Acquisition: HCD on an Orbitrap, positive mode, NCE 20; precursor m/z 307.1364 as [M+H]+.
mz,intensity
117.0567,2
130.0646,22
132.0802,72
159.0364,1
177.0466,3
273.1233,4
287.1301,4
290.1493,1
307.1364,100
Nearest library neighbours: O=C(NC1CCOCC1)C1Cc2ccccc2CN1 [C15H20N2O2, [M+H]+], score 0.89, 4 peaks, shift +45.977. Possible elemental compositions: C15H16F2N4O (-0.3 ppm), C7H18ClF3N8 (-1.2 ppm), C14H23FO4S (-3.2 ppm), C14H20F2O5 (+4.1 ppm); 19 CHNOPSFCl formulas within 5 ppm. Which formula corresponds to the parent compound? C15H16F2N4O. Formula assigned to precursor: C15H17F2N4O+. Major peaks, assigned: 287.1301 C15H16FN4O+, 132.0802 C9H10N+, 130.0646 C9H8N+. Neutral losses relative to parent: FH (hydrogen fluoride) to 287.1301. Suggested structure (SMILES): Cn1nc(C(=O)NC(c2cccnc2)C2CC2)cc1C(F)F.
